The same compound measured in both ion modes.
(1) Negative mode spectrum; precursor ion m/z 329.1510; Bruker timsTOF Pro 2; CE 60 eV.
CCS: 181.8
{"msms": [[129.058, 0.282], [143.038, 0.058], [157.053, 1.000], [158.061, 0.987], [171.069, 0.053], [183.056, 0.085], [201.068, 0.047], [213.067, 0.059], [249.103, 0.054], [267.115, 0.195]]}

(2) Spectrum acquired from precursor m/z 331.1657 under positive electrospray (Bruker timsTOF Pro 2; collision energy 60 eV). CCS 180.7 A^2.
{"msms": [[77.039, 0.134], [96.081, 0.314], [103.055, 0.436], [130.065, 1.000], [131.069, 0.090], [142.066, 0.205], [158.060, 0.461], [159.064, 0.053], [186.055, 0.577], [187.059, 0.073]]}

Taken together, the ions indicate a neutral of 330.1583 from 329.1510 as [M-H]-; 330.1584 from 331.1657 as [M+H]+.
1. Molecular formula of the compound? C18H22N2O4
2. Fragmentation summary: from the [M+H]+ precursor, 186.055 C11H8NO2+, 158.060 C10H8NO+, 142.066 C10H8N+, 130.065 C9H8N+, 96.081 C6H10N+
3. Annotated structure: COCC1(CO)CCN(C(=O)c2cnc3cc(C)ccc3c2O)C1
